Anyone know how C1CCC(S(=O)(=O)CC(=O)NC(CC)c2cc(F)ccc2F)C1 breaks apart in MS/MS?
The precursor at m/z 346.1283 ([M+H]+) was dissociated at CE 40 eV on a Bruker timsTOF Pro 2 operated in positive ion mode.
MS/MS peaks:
**Abundant (over 30%)** 127.0369 [C7H5F2+]
**Less abundant (5 to 30%)** 196.1244 146.0947 124.0086 102.0711
**Low abundance (up to 5%)** 156.0344
